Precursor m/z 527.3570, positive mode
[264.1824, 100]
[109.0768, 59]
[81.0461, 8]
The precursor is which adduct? [2M+H]+. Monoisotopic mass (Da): 263.1746. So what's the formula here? C13H21N5O. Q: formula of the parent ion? C26H43N10O2+. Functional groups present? pyrazole. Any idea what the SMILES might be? C(Nc1nnc(CC(C)(C)C)o1)c1cnn(CC)c1. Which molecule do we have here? 5-(2,2-dimethylpropyl)-N-[(1-ethyl-1H-pyrazol-4-yl)methyl]-1,3,4-oxadiazol-2-amine. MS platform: Bruker timsTOF Pro 2. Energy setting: stepped 20/40/60 eV. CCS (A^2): 240.3.
